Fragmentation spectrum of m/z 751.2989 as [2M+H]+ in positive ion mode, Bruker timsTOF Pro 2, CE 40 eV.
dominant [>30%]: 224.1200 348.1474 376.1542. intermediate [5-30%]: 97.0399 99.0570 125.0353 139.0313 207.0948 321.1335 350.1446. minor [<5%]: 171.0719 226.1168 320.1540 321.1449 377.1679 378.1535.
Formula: C18H22ClN5O2
Precursor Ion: C36H45Cl2N10O4+
Fragments: 224.1200 C13H19ClN+; 139.0313 C8H8Cl+
Groups: amide, benzene ring, aryl chloride
Smiles: NC(=O)Cn1cc(C(=O)NCC2(c3cccc(Cl)c3)CCCCC2)nn1
